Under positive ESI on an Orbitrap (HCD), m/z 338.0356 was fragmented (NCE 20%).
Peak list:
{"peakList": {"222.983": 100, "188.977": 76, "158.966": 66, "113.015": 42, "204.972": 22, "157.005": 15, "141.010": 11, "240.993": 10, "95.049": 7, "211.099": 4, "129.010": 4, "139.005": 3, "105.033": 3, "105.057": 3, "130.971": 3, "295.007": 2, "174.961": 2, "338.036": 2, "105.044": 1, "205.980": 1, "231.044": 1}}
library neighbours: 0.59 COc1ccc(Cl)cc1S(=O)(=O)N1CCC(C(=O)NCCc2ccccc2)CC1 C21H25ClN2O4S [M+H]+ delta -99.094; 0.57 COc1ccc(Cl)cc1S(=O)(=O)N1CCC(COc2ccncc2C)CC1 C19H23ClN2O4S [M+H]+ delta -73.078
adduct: [M+H]+
candidate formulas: C10H10F3N5OS2 (+1.3 ppm), C14H12ClN3O3S (-1.4 ppm), C15H13ClNO4P (+3.7 ppm); 54 CHNOPSFCl formulas within 5 ppm
formula: C14H12ClN3O3S
precursor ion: C14H13ClN3O3S+
smiles: COc1ccc(Cl)cc1S(=O)(=O)n1nnc2cc(C)ccc21
